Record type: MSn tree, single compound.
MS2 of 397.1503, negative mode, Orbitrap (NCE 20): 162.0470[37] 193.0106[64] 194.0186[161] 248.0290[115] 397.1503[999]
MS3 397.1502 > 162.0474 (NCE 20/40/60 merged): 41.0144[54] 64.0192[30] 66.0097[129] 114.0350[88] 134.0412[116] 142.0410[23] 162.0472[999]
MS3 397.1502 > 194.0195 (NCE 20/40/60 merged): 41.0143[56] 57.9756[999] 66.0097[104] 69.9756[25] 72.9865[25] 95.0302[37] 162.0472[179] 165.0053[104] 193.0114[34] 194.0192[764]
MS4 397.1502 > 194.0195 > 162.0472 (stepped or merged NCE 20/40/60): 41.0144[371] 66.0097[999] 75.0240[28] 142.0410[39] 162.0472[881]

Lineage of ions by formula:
C21H22FN4OS- -(C13H17NOS)-> C8H5FN3-
C21H22FN4OS- -(C13H17NO)-> C8H5FN3S- -(S)-> C8H5FN3-
{"adduct": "[M-H]-", "formula": "C21H23FN4OS", "smiles": "CC(CCc1ccccc1)NC(=O)C(C)Sc1n[nH]c(-c2ccccc2F)n1"}
